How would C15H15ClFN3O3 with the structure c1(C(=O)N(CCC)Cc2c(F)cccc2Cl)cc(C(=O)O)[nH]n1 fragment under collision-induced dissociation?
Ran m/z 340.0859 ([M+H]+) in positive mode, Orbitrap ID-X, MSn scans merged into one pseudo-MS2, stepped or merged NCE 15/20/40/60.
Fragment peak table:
Strong (above 30% of base peak) at m/z 143.0057 [C7H5ClF+].
Medium (5-30%) at m/z 57.0135 83.0291 107.0291 [C7H4F+] 108.0369 [C7H5F+] 116.9901 340.0855 [C15H16ClFN3O3+].
Weak (below 5%) at m/z 65.0021 [C4HO+] 72.9839 81.0134 139.0137 [C5H3N2O3+] 157.0242 196.0716 [C8H10N3O3+].
